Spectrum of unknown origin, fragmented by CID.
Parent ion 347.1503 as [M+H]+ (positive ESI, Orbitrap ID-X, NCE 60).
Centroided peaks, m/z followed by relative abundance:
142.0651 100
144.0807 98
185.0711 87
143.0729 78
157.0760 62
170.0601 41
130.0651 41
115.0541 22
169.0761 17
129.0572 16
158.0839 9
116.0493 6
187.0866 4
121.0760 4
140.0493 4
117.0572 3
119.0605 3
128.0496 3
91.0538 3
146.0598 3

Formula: C20H18N4O2
Groups: amide; benzene ring; pyridine
Smiles: CC(=O)Nc1ccc(C=NNC(=O)c2cc3ccccc3nc2C)cc1
